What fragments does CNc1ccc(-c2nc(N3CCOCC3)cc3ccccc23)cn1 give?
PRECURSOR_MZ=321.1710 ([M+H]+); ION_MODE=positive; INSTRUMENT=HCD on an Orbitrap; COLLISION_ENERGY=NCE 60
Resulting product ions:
205.0756; 0.10 C14H9N2+ / 206.0837; 0.12 C14H10N2+ / 207.0913; 0.07 C14H11N2+ / 208.0867; 0.09 / 219.0793; 0.08 / 220.0868; 0.37 C14H10N3+ / 221.0946; 0.43 C14H11N3+ / 222.1021; 0.06 C14H12N3+ / 223.1103; 0.07 / 234.1023; 0.31 C15H12N3+ / 246.1018; 0.06 C16H12N3+ / 247.0980; 0.15 C15H11N4+ / 248.1180; 0.46 C16H14N3+ / 249.1138; 0.40 C15H13N4+ / 261.1134; 0.76 C16H13N4+ / 263.1291; 0.18 C16H15N4+ / 275.1292; 1.00 C17H15N4+ / 277.1450; 0.13 C17H17N4+ / 305.1395; 0.06 C18H17N4O+ / 321.1712; 0.22 C19H21N4O+
